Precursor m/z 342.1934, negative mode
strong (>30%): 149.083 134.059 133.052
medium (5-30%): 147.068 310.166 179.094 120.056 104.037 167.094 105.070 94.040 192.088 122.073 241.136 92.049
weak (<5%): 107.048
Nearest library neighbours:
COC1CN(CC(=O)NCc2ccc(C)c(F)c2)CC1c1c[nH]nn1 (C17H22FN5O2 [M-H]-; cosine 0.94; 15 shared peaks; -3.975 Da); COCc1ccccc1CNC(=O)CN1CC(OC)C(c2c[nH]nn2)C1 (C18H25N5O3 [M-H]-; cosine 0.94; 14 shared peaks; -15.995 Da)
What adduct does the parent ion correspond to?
[M-H]-
Possible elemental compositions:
C18H25N5O2 (-0.4 ppm), C16H30N3O3P (-5.3 ppm), C14H31ClFN3O3 (-9.1 ppm); 27 CHNOPSFCl formulas within 10 ppm
Write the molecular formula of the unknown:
C18H25N5O2
What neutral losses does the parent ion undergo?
CH4O (methanol) to 310.166
SMILES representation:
COC1CN(CC(=O)NCCc2ccccc2C)CC1c1c[nH]nn1
Instrument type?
Bruker timsTOF Pro 2
Collision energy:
40 eV
CCS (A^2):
184.8
